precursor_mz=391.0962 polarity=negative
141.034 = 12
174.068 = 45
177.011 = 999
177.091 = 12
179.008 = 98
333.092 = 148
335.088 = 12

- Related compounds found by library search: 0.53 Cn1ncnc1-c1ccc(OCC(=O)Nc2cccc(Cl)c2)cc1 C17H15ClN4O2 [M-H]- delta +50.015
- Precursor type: [M-H]-
- Elemental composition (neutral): C21H17ClN4O2
- What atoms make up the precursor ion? C21H16ClN4O2-
- Ring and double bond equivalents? 15
- Structure, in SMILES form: Cn1cnnc1-c1cccc(NC(=O)COc2ccc(Cl)c3ccccc23)c1
- Best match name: 2-[(4-chloronaphthalen-1-yl)oxy]-N-[3-(4-methyl-4H-1,2,4-triazol-3-yl)phenyl]acetamide
- Instrument: Bruker timsTOF Pro 2
- Energy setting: 40 eV
- CCS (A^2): 198.6
